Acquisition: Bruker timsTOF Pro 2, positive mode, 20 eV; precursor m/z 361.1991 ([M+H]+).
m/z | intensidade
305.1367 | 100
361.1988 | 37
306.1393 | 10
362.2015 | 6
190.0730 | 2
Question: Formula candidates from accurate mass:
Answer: C19H27F3O3 (+1.6 ppm), C17H24N6O3 (+2.3 ppm), C21H28O5 (-5.1 ppm), C14H28N6O3S (-7.0 ppm), C18H29FO6 (-8.3 ppm); 53 CHNOPSFCl formulas within 10 ppm
Question: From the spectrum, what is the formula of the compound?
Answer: C17H24N6O3
Question: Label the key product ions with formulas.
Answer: 305.1367 C13H17N6O3+
Question: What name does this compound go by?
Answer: 1-tert-butyl-N-{1-[2-(morpholin-4-yl)-2-oxoethyl]-1H-pyrazol-4-yl}-1H-pyrazole-4-carboxamide
Question: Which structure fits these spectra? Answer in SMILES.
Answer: CC(C)(C)n1cc(C(=O)Nc2cnn(CC(=O)N3CCOCC3)c2)cn1
